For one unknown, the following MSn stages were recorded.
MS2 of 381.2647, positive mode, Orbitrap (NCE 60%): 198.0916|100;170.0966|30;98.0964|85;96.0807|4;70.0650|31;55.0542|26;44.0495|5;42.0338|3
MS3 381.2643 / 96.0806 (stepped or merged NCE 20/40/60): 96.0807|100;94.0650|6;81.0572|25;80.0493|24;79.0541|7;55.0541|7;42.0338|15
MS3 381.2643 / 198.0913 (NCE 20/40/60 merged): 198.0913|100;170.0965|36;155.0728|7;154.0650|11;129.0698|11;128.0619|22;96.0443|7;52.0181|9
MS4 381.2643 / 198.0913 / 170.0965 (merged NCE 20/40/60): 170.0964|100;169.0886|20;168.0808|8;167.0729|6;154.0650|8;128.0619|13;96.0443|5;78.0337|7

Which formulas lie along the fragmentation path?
C23H33N4O+, minus C17H23N3O gives C6H10N+
C23H33N4O+, minus C10H21N3 gives C13H12NO+, minus CO gives C12H12N+
{"adduct": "[M+H]+", "formula": "C23H32N4O", "smiles": "Cc1ccc(-c2cc(C(=O)N3CCN(C4CCN(C)CC4)CC3)n(C)c2)cc1", "name": "1-[1-METHYL-4-(4-METHYLPHENYL)-1H-PYRROLE-2-CARBONYL]-4-(1-METHYLPIPERIDIN-4-YL)PIPERAZINE"}
